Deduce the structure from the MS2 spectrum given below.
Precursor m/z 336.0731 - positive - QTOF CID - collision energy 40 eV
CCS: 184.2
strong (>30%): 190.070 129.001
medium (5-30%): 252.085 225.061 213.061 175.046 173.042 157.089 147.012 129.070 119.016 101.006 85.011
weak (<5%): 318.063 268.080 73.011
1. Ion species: [M+H]+
2. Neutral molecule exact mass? 335.0650
3. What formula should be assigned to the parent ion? C16H18NO3S2+
4. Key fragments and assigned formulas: 252.085 C16H14NS+, 190.070 C11H12NS+, 129.001 C5H5O2S+
5. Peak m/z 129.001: C5H5O2S+
6. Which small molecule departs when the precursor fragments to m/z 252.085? H4O3S
7. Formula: C16H17NO3S2
8. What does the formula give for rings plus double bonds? 9
9. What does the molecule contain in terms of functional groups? amide, benzene ring, thiophene
10. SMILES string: Cc1ccsc1-c1cccc(NC(=O)C2CCS(=O)(=O)C2)c1
